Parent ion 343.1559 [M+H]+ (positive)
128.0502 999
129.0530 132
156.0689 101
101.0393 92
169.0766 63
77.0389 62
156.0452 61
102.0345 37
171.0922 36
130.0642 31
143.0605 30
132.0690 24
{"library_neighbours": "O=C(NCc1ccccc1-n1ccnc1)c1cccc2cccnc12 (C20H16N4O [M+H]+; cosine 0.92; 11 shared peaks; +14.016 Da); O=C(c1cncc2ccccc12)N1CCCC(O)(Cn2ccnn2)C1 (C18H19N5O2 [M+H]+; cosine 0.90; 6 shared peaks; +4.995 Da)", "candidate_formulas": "C21H18N4O (+1.6 ppm), C15H23ClN4O3 (+8.1 ppm), C14H23N4O4P (+8.6 ppm), C13H25ClF2N4S (+8.7 ppm); 55 CHNOPSFCl formulas within 10 ppm", "formula": "C21H18N4O", "fragments": "171.0922 C11H11N2+; 169.0766 C11H9N2+; 156.0689 C10H8N2+; 156.0452 C10H6NO+; 130.0642 C9H8N+; 128.0502 C9H6N+; 102.0345 C7H4N+; 77.0389 C6H5+", "diagnostic_ions": "77.0389 = phenyl", "smiles": "O=C(NCc1nc2ccccc2n1C1CC1)c1cncc2ccccc12", "name": "N-[(1-cyclopropyl-1H-1,3-benzodiazol-2-yl)methyl]isoquinoline-4-carboxamide", "instrument": "Bruker timsTOF Pro 2", "collision_energy": "60 eV", "ccs": "186.2"}
